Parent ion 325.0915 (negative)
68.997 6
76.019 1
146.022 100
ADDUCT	[M-H]-
FORMULA	C14H13F3N4O2
FRAGMENTS	146.022 C6H3F3N-, 68.997 CF3-
SMILES	O=C(NCc1cc2n(n1)CCCO2)c1ccc(C(F)(F)F)nc1
NAME	N-({5H,6H,7H-pyrazolo[3,2-b][1,3]oxazin-2-yl}methyl)-6-(trifluoromethyl)pyridine-3-carboxamide
INSTRUMENT	Bruker timsTOF Pro 2
COLLISION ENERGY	40 eV
CCS	178.4
